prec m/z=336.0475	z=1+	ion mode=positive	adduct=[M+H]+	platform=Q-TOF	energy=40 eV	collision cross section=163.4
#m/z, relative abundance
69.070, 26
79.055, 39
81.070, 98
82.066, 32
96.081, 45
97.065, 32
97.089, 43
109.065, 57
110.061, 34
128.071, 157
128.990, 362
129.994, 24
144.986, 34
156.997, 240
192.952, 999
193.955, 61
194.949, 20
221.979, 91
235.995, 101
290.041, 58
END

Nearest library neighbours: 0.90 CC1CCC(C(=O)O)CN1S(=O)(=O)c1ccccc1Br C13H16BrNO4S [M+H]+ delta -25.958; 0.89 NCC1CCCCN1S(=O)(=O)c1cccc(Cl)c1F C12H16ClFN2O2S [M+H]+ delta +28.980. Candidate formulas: C13H15ClFNO4S (+2.4 ppm), C9H5F4N7O3 (+3.7 ppm), C8H15F2N3O5S2 (-5.7 ppm); 95 CHNOPSFCl formulas within 10 ppm. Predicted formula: C13H15ClFNO4S. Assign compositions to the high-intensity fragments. 290.041 C12H14ClFNO2S+; 235.995 C8H8ClFNO2S+; 221.979 C7H6ClFNO2S+; 192.952 C6H3ClFO2S+; 128.990 C6H3ClF+; 128.071 C6H10NO2+; 109.065 C7H9O+; 81.070 C6H9+. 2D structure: CC1CCC(C(=O)O)CN1S(=O)(=O)c1cccc(Cl)c1F. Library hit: 1-(3-chloro-2-fluorobenzenesulfonyl)-6-methylpiperidine-3-carboxylic acid.
